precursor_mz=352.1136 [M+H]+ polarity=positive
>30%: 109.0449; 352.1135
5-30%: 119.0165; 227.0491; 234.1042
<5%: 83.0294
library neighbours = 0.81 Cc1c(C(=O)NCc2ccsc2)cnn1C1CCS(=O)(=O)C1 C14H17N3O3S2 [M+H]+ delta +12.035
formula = C16H18FN3O3S
fragments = 234.1042 C12H13FN3O+; 227.0491 C9H11N2O3S+; 119.0165 C4H7O2S+; 109.0449 C7H6F+
diagnostic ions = 109.0449 = fluorobenzyl
smiles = Cc1c(C(=O)NCc2ccc(F)cc2)cnn1C1CCS(=O)(=O)C1
instrument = Bruker timsTOF Pro 2
collision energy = 20/40/60 eV combined
ccs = 189.7
